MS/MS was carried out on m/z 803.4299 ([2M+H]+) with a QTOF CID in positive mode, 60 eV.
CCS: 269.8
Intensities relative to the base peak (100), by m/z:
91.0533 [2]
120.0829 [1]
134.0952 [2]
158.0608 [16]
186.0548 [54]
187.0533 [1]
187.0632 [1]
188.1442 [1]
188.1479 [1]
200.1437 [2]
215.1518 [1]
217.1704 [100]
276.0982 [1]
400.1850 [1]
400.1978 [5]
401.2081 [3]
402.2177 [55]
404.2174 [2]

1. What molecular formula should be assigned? C25H27N3O2
2. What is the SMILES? O=C(Cc1cc2ccccc2[nH]c1=O)N1CCC2(CCN(Cc3ccccc3)C2)C1
